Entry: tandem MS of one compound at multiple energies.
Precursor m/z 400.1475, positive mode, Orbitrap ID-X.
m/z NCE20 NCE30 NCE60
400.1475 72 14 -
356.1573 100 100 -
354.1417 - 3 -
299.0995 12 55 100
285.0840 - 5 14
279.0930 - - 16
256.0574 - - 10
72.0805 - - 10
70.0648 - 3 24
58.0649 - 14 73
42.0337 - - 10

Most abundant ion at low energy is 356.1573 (C20H20F2N3O+); at high energy it is 299.0995 (C17H13F2N2O+).
adduct	[M+H]+
fragments	356.1573 C20H20F2N3O+; 299.0995 C17H13F2N2O+; 285.0840 C16H11F2N2O+; 279.0930 C17H12FN2O+; 72.0805 C4H10N+; 70.0648 C4H8N+; 58.0649 C3H8N+
formula	C21H19F2N3O3
class	Quinolines and derivatives / Phenylquinolines
name	Difloxacin
smiles	Fc1ccc(-n2cc(C(=O)O)c(=O)c3cc(F)c(N4CCN(C)CC4)cc32)cc1
